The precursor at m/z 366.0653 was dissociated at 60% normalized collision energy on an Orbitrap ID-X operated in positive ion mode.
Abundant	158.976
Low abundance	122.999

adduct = [M+H]+
formula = C18H17Cl2NO3
fragments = 158.976 C7H5Cl2+; 122.999 C7H4Cl+
groups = ester, amide, benzene ring, aryl chloride
smiles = c1ccc(C(=O)OCc2ccc(Cl)c(Cl)c2)cc1NC(=O)C(C)C
